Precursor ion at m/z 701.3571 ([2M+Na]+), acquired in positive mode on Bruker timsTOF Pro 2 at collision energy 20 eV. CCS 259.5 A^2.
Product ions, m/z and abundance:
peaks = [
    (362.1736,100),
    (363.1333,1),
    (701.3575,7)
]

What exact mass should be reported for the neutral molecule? 339.1834
So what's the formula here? C21H25NO3
Which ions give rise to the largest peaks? 362.1736 C21H25NNaO3+
